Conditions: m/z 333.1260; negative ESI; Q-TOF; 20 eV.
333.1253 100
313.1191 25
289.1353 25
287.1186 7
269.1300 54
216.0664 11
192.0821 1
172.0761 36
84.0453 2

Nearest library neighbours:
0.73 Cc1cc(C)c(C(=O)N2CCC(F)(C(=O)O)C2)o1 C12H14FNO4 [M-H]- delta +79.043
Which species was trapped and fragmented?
[M-H]-
Formula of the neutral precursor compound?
C17H19FN2O4
Losses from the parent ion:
FH (hydrogen fluoride) to 313.1191
Can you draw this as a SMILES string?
O=C(O)c1ccc(NC(=O)C2CCCN(C(=O)C3CC3)C2)c(F)c1
